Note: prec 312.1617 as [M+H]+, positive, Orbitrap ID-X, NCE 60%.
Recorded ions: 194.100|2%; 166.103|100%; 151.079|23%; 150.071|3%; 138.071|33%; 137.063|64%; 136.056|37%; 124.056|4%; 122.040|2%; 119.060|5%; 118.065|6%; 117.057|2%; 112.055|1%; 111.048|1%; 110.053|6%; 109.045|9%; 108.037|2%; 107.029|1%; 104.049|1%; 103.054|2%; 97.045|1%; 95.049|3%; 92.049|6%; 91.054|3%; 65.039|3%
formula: C17H18FN5
smiles: CCc1cc(NC(C)c2nnnn2-c2ccccc2)ccc1F
